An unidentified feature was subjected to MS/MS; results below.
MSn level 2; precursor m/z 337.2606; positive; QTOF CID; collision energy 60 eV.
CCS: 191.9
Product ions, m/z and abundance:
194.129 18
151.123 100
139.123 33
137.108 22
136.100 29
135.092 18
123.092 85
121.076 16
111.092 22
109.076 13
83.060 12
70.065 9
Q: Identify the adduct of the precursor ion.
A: [M+H]+
Q: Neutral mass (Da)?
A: 336.2525
Q: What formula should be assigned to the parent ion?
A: C18H33N4O2+
Q: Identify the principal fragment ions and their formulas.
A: 194.129 C10H16N3O+, 151.123 C9H15N2+, 139.123 C8H15N2+, 137.108 C8H13N2+, 136.100 C8H12N2+, 135.092 C8H11N2+, 123.092 C7H11N2+, 111.092 C6H11N2+
Q: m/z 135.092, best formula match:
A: C8H11N2+
Q: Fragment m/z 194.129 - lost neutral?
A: C8H17NO
Q: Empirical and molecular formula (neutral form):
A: C18H32N4O2
Q: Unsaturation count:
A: 5
Q: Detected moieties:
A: methoxy, urea, pyrazole
Q: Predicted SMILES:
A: CCc1nn(C)c(CC)c1CNC(=O)NC1C(C)C(OC)C1(C)C
